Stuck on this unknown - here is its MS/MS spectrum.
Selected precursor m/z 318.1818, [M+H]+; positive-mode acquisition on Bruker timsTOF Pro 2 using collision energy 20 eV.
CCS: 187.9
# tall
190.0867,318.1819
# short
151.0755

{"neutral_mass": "317.1739", "precursor_ion": "C17H24N3O3+", "fragments": "190.0867 C11H12NO2+", "formula": "C17H23N3O3", "rdbe": "8", "groups": "amide, lactam, aniline nitrogen, benzene ring, morpholine", "smiles": "O=C(NC1CCCCNC1=O)c1ccc(N2CCOCC2)cc1"}
